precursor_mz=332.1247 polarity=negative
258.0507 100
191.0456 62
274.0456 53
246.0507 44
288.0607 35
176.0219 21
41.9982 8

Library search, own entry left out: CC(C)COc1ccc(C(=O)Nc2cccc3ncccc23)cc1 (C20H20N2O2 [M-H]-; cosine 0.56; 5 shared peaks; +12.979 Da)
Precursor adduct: [M-H]-
Candidate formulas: C16H19N3O5 (-1.5 ppm), C22H17F2N (-2.8 ppm), C16H22ClF2NO2 (+3.8 ppm), C17H23N3S2 (-4.1 ppm), C10H25Cl2N5O3 (-4.4 ppm); 23 CHNOPSFCl formulas within 5 ppm
What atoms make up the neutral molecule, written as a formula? C16H19N3O5
Which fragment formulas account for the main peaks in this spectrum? 274.0456 C12H8N3O5-, 258.0507 C12H8N3O4-, 191.0456 C9H7N2O3-
What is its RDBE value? 9
Which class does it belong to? Pyrimidines and pyrimidine derivatives
Functional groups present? lactam; alcohol; methoxy; pyrimidine
2D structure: COC1=Cc2c(nc3n(c2=O)C(C)C(=O)NC3(O)C(C)C)OC=C1
Which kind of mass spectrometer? Orbitrap ID-X
Which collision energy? NCE 30%
